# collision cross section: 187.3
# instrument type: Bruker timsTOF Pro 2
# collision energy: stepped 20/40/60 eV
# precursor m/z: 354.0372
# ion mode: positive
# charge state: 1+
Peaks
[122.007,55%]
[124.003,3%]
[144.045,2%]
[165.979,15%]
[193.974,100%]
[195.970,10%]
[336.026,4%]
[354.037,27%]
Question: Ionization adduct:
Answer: [M+H]+
Question: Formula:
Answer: C17H11N3O2S2
Question: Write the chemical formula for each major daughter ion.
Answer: 336.026 C17H10N3OS2+, 193.974 C8H4NOS2+, 165.979 C7H4NS2+
Question: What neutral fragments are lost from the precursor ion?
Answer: H2O (water) to 336.026
Question: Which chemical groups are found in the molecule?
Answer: amide; benzene ring; thiophene; thiazole
Question: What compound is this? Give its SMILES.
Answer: O=C(Nc1cccc(-c2ncco2)c1)c1csc(-c2cccs2)n1
